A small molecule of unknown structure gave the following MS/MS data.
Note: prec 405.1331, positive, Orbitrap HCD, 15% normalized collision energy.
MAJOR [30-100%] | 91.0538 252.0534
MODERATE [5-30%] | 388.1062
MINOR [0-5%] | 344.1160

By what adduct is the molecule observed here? [M+NH4]+. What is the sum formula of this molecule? C19H18ClN3O4. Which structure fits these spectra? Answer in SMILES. C1CN(C(=O)OCc2ccccc2)CCC12OC(=O)Nc1nc(Cl)ccc12.
